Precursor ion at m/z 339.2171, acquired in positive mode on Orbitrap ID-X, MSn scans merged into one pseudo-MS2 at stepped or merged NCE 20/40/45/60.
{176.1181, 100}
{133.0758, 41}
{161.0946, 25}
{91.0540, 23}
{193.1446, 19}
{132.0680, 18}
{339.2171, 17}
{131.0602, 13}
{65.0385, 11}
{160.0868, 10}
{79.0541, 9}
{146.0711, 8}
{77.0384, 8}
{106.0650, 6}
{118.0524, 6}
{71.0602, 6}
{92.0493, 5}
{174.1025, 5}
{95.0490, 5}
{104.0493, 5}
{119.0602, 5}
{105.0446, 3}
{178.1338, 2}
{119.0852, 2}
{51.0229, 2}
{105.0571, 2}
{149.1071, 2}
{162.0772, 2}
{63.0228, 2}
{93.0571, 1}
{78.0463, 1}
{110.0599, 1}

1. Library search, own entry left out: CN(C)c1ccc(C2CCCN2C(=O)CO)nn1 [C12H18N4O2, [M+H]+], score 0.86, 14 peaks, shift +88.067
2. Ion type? [M+H]+
3. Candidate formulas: C15H26F4N4 (+1.4 ppm), C19H30O5 (+1.5 ppm), C13H23FN10 (+2.1 ppm), C20H26N4O (-2.5 ppm); 13 CHNOPSFCl formulas within 5 ppm
4. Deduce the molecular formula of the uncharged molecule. C20H26N4O
5. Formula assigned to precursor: C20H27N4O+
6. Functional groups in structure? amide, benzene ring, pyrimidine
7. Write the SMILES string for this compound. CCC(C(=O)NC1CCc2nc(N(C)C)ncc2C1)c1ccccc1
